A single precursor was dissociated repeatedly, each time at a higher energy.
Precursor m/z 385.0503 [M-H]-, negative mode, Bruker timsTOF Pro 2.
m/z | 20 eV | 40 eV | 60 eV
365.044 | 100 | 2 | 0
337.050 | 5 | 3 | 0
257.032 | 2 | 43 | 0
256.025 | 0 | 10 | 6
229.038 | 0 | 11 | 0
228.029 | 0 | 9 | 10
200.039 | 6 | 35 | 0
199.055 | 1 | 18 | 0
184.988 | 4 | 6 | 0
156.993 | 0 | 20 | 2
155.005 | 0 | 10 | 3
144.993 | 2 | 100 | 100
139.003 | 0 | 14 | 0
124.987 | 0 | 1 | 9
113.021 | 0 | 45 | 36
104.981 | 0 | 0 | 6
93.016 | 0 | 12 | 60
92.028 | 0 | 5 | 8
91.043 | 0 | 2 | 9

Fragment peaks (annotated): 365.044 C16H14FN2O3S2-, 200.039 C8H10NO3S-, 156.993 C7H3F2S-, 139.003 C7H4FS-. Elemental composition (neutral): C16H16F2N2O3S2. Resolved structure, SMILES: c1(F)ccc(SCC(=O)Nc2cccc(S(=O)(=O)N(C)C)c2)c(F)c1. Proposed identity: 2-[(2,4-difluorophenyl)sulfanyl]-N-[3-(dimethylsulfamoyl)phenyl]acetamide.
